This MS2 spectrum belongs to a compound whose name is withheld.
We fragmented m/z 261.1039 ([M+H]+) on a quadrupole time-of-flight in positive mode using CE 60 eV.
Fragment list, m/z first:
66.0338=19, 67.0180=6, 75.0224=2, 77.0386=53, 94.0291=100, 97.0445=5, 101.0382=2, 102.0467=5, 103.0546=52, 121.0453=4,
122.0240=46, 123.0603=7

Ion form [M+H]+; neutral M computed as 261.1039 - 1.0073 = 260.0966.
23 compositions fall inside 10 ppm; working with C14H13FN2O2 (+2.0 ppm; RDBE 9).
Major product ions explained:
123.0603 C8H8F+, loss of C6H6N2O2
122.0240 C6H4NO2+, loss of C8H10FN
103.0546 C8H7+, loss of C6H7FN2O2
102.0467 C8H6+, loss of C6H8FN2O2
94.0291 C5H4NO+, loss of C9H10FNO
77.0386 C6H5+, loss of C8H9FN2O2; phenyl
66.0338 C4H4N+, loss of C10H10FNO2
Note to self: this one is O=C(NCCc1ccc(F)cc1)c1cccnc1O, C14H13FN2O2.
